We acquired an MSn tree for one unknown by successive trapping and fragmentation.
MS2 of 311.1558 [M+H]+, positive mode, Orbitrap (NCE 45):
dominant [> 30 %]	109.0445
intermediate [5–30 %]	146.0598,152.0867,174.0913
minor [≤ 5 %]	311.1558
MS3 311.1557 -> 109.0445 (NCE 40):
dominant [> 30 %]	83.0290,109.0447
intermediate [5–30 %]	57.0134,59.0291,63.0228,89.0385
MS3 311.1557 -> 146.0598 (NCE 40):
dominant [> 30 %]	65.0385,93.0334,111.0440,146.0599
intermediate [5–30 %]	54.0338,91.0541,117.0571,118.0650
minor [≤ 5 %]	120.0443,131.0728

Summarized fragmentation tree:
C19H20FN2O+ -(C12H14N2O)-> C7H6F+
C19H20FN2O+ -(C10H12FN)-> C9H8NO+
1. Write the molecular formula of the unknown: C19H19FN2O
2. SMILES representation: Fc1ccccc1CN1CCCC(c2nc3ccccc3o2)C1
